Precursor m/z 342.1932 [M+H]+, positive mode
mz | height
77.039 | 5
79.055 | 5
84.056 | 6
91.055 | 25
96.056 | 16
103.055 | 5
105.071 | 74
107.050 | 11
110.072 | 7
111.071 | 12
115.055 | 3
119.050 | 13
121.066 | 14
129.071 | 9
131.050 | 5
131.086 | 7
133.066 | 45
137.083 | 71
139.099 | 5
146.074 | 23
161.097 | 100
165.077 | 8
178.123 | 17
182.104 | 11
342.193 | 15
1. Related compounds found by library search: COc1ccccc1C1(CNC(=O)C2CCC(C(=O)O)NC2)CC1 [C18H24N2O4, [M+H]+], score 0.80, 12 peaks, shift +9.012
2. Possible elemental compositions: C18H23N5O2 (+2.2 ppm), C14H29ClFN3O3 (-6.5 ppm), C13H21F2N9 (-8.4 ppm); 32 CHNOPSFCl formulas within 10 ppm
3. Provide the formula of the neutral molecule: C18H23N5O2
4. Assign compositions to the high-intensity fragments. 161.097 C11H13O+, 137.083 C6H9N4+, 133.066 C9H9O+, 105.071 C8H9+, 91.055 C7H7+
5. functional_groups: amide, methoxy, secondary amine, benzene ring
6. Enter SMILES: C(=O)(NCC1(c2ccccc2OC)CC1)C1Cn2c(C)nnc2CN1
7. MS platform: Bruker timsTOF Pro 2
8. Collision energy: 40 eV
9. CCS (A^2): 175.3
